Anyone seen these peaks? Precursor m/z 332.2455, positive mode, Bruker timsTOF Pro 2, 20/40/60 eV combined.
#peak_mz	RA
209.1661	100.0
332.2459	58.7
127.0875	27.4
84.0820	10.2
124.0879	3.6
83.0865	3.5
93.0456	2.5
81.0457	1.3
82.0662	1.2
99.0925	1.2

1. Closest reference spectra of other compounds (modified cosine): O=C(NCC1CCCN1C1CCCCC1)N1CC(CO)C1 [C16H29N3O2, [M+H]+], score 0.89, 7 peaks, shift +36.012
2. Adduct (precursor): [M+H]+
3. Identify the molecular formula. C18H29N5O
4. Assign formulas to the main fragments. 209.1661 C12H21N2O+, 127.0875 C6H11N2O+, 124.0879 C6H10N3+, 84.0820 C5H10N+, 83.0865 C6H11+
5. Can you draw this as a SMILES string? CN(Cc1cnccn1)C(=O)NCC1CCCN1C1CCCCC1
